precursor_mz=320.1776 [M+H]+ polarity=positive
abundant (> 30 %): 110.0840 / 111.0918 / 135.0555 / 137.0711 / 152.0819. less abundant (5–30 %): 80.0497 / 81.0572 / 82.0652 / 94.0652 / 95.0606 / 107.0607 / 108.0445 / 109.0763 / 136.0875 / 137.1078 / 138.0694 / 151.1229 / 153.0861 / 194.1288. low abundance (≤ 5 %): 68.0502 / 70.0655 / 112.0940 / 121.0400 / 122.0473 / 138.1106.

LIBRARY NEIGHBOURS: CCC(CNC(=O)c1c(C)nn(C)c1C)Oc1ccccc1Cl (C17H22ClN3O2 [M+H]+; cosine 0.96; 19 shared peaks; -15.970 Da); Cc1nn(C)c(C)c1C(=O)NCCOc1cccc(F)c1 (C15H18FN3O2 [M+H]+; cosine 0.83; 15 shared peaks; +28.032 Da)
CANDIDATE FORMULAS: C17H22FN3O2 (+2.3 ppm), C15H27FNO3P (-2.9 ppm), C12H20F3N7 (-9.1 ppm), C15H21F4N3 (+9.9 ppm); 23 CHNOPSFCl formulas within 10 ppm
FORMULA: C17H22FN3O2
FRAGMENTS: 152.0819 C7H10N3O+; 137.0711 C7H9N2O+; 136.0875 C7H10N3+; 135.0555 C7H7N2O+; 111.0918 C6H11N2+; 110.0840 C6H10N2+; 109.0763 C6H9N2+; 80.0497 C5H6N+
RDBE: 8
SMILES: N(CC(CC)Oc1ccccc1F)C(=O)c1c(C)nn(C)c1C
INSTRUMENT: Bruker timsTOF Pro 2
COLLISION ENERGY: 60 eV
CCS: 179.8
